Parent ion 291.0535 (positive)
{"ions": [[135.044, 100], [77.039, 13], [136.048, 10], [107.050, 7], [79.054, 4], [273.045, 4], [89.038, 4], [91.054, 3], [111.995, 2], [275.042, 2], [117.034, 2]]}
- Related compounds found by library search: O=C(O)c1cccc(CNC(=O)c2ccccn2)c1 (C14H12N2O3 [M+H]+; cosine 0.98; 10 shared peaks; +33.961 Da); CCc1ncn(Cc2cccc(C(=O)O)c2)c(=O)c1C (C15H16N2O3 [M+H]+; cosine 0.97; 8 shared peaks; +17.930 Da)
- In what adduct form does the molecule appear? [M+H]+
- Give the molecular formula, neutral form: C14H11ClN2O3
- Main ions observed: 273.045 C14H10ClN2O2+; 135.044 C8H7O2+; 107.050 C7H7O+; 79.054 C6H7+; 77.039 C6H5+
- From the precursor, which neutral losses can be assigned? H2O (water) to 273.045
- Identify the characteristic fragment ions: 91.054 = benzyl/tropylium, 77.039 = phenyl
- Can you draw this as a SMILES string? C(=O)(O)c1cccc(CNC(=O)c2ccc(Cl)cn2)c1
- Instrument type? Bruker timsTOF Pro 2
- Which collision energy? stepped 20/40/60 eV
- Collision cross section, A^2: 170.0
